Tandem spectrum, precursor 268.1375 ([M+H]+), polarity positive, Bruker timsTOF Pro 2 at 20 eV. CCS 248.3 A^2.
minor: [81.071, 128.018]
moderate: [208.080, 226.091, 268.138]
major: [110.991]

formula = C14H21NO2S
smiles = CC(C)OC1CC(NC(=O)c2ccsc2)C1(C)C
